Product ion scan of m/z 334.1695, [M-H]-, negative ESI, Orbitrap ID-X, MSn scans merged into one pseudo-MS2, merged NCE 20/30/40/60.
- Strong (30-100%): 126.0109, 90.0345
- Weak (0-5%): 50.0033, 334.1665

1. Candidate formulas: C18H26ClN3O (+1.0 ppm), C15H27ClFN3O2 (-2.4 ppm), C16H25N5OS (-3.6 ppm), C16H31ClNO2P (-3.9 ppm), C16H30FNOS2 (+4.5 ppm); 15 CHNOPSFCl formulas within 5 ppm
2. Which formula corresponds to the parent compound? C18H26ClN3O
3. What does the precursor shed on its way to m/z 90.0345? C12H21ClN2O
4. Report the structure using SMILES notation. O=C(NCC1CCN(C2CCCC2)CC1)Nc1ccccc1Cl
